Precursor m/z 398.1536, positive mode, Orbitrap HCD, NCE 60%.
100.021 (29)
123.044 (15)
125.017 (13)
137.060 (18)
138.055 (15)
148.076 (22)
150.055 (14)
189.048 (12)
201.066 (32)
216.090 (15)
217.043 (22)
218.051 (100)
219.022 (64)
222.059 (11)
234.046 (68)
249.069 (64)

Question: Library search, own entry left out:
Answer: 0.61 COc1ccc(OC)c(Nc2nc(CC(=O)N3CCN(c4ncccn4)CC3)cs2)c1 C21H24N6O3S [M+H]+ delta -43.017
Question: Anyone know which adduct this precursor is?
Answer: [M+H]+
Question: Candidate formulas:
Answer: C12H25FN7O3PS (+0.5 ppm), C21H23N3O3S (+0.8 ppm), C12H23N5O10 (+4.6 ppm), C15H25F2N3O5S (-5.0 ppm); 61 CHNOPSFCl formulas within 5 ppm
Question: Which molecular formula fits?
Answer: C21H23N3O3S
Question: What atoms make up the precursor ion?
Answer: C21H24N3O3S+
Question: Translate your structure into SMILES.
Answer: c1(C)c(C)cccc1NC(=O)Cc1csc(Nc2cc(OC)ccc2OC)n1
